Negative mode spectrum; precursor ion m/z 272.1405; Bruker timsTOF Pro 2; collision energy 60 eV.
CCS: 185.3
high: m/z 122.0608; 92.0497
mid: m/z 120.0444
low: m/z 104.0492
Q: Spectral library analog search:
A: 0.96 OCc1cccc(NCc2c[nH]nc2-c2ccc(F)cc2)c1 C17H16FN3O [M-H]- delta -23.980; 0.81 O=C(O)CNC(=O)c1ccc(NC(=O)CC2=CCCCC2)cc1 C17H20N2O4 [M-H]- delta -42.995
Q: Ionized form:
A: [M-H]-
Q: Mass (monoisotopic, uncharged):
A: 273.1477
Q: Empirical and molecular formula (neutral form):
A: C15H19N3O2
Q: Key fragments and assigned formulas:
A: 122.0608 C7H8NO-; 120.0444 C7H6NO-; 92.0497 C6H6N-
Q: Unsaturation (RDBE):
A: 8
Q: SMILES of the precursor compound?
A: CN(C)C(=O)c1ccc(CNc2cccc(CO)c2)[nH]1
